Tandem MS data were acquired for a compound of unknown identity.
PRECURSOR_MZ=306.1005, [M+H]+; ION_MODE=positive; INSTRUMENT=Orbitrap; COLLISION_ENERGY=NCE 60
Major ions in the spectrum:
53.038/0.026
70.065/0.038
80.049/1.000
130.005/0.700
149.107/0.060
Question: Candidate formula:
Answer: C15H16ClN3O2
Question: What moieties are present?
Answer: amide; pyridine; pyrrolidine; aryl chloride
Question: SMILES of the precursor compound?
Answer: O=C(Cn1cccc1)N1CCC(Oc2ccncc2Cl)C1
